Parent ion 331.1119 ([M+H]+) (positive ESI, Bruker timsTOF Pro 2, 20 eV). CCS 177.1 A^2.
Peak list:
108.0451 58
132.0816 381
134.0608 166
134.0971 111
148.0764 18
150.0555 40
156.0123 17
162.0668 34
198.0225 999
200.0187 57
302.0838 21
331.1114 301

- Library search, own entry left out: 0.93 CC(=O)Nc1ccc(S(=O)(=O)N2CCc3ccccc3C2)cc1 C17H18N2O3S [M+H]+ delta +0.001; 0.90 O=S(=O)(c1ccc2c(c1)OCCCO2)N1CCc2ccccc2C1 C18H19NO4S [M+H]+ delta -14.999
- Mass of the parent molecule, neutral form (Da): 330.1038
- From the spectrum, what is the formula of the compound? C17H18N2O3S
- Identify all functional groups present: amide, aniline nitrogen, sulfonamide, benzene ring
- What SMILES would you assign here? CC(=O)Nc1ccc(S(=O)(=O)N2CCCc3ccccc32)cc1
